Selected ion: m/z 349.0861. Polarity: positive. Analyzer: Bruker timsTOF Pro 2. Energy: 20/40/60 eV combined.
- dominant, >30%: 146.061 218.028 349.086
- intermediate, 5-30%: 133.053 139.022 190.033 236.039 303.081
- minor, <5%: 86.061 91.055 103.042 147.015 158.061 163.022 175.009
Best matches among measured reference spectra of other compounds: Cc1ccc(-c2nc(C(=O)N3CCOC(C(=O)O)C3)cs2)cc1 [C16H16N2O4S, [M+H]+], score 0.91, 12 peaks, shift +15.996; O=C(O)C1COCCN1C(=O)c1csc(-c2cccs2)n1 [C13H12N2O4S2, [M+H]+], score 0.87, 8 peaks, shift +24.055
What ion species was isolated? [M+H]+
Candidate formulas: C11H19F3N2O3S2 (-0.3 ppm), C16H16N2O5S (+2.4 ppm), C9H16F4N6S2 (-7.4 ppm), C9H21N2O8PS (+9.2 ppm), C20H16N2S2 (+9.6 ppm); 113 CHNOPSFCl formulas within 10 ppm
Formula: C16H16N2O5S
Substructure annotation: carboxylic acid, amide, methoxy, benzene ring, morpholine, thiazole
Annotated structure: COc1ccc(-c2nc(C(=O)N3CCOCC3C(=O)O)cs2)cc1
Can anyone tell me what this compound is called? 4-[2-(4-methoxyphenyl)-1,3-thiazole-4-carbonyl]morpholine-3-carboxylic acid
